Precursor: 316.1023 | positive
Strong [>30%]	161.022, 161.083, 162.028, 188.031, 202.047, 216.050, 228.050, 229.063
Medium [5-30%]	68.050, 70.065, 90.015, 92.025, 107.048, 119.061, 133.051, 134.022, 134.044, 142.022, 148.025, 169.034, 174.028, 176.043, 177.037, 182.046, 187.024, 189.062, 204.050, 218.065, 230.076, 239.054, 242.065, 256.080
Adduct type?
[M+H]+
Candidate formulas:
C13H17NO8 (-1.2 ppm), C12H12F3N5O2 (+2.3 ppm), C11H23Cl2N3OS (+3.6 ppm), C10H18FNO9 (-4.9 ppm), C8H19FN5O3PS (+6.3 ppm); 45 CHNOPSFCl formulas within 10 ppm
Formula:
C12H12F3N5O2
Key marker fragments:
70.065 = pyrrolinium (proline/pyrrolidine immonium)
Top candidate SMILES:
C(F)(F)(F)c1cc(N2CCCC2C(=O)OC)n2ncnc2n1
Which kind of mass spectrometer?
Bruker timsTOF Pro 2
Energy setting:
60 eV
Collision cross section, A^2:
163.6
